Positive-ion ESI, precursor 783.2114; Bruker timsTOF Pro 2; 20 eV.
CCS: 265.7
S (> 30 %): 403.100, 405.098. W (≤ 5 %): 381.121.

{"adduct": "[2M+Na]+", "formula": "C19H19ClF2N2O2"}
